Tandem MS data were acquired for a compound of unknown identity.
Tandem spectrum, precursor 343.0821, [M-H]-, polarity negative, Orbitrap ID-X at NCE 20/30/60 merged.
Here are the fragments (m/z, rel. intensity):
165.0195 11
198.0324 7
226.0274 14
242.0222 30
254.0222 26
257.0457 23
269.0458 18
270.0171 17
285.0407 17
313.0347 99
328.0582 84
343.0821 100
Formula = C18H16O7
Class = Phenylpropanoids and polyketides / Flavonoids
Groups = phenol, methoxy, benzene ring
Smiles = COc1cc(O)c2c(=O)c(OC)c(-c3ccc(OC)c(O)c3)oc2c1
Name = Ayanin
